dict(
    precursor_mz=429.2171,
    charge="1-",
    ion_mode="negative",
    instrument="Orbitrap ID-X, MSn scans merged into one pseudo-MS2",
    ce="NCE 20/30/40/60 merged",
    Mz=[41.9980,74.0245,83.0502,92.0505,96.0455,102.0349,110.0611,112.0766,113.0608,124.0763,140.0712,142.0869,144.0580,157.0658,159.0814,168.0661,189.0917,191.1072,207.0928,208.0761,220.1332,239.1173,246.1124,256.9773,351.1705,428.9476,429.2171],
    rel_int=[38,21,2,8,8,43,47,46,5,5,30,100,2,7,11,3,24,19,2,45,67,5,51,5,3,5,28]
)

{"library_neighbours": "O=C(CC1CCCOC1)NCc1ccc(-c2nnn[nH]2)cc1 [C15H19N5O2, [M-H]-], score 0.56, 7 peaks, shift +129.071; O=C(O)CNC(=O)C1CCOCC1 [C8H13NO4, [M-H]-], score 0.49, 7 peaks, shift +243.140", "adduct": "[M-H]-", "candidate_formulas": "C27H33ClF2 (+1.1 ppm), C19H34N4O5S (-1.4 ppm), C25H29F3N2O (+2.7 ppm), C27H30N2O3 (-2.9 ppm); 56 CHNOPSFCl formulas within 5 ppm", "formula": "C27H30N2O3", "diagnostic_ions": "41.9980 = cyanate", "smiles": "C1COCCC1C(O)(CNC(=O)NC(c1ccccc1)c1ccccc1)c1ccccc1"}
